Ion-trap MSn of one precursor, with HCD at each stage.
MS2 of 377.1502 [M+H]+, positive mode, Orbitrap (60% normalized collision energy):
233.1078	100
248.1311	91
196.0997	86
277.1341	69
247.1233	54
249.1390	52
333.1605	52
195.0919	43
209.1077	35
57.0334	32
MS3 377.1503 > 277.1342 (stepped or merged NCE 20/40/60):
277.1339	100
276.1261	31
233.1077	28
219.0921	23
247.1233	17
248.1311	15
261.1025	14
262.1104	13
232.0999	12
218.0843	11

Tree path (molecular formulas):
C22H21N2O4+ -(C4H4O3)-> C18H17N2O+
What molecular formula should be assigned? C22H20N2O4. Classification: Alkaloids and derivatives > Camptothecins. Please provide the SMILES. CCc1c2c(nc3ccccc13)-c1cc3c(c(=O)n1C2)COC(=O)C3(O)CC. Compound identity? 7-Ethylcamptothecin.
